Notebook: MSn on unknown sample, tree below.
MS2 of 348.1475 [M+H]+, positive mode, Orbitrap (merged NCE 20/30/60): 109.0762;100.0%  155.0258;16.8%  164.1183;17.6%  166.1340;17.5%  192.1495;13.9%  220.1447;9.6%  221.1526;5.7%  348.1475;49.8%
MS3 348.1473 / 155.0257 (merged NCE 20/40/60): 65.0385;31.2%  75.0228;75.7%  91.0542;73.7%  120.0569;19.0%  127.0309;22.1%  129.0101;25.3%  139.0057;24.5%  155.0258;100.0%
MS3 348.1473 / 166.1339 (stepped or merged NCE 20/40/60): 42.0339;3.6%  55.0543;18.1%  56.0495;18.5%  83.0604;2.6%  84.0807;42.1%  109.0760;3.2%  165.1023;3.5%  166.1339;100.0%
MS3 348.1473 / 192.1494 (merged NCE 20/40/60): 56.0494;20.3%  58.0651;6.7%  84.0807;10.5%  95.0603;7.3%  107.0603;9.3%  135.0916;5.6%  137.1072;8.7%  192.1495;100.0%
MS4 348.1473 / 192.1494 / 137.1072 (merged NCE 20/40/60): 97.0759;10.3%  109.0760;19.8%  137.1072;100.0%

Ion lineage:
C18H23ClN3O2+, minus C10H15N3O gives C8H8ClO+
C18H23ClN3O2+, minus C9H7ClO2 gives C9H16N3+
C18H23ClN3O2+, minus C7H5ClO2 gives C11H18N3+, minus C3H5N gives C8H13N2+
1. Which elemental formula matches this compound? C18H22ClN3O2
2. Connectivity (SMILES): CC(Oc1ccccc1Cl)C(=O)N1CCC(c2ccnn2C)CC1
